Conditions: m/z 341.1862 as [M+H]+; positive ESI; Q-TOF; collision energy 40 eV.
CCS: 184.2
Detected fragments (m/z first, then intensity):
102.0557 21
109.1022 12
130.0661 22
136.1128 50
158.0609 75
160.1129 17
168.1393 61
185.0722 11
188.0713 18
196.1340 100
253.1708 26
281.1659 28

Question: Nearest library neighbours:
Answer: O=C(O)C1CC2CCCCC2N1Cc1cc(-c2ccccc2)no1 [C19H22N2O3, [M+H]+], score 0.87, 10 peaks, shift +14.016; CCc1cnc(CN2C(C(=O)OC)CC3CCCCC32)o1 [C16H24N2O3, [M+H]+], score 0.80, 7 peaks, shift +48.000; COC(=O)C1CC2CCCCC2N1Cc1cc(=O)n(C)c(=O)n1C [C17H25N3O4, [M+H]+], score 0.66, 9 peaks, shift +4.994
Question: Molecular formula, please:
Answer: C20H24N2O3
Question: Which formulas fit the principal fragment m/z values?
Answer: 281.1659 C18H21N2O+, 196.1340 C11H18NO2+, 168.1393 C10H18NO+, 158.0609 C10H8NO+, 136.1128 C9H14N+
Question: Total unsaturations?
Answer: 10
Question: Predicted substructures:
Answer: ester; methoxy; tertiary amine; benzene ring; pyrrolidine
Question: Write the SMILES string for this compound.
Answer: COC(=O)C1CC2CCCCC2N1Cc1cc(-c2ccccc2)no1
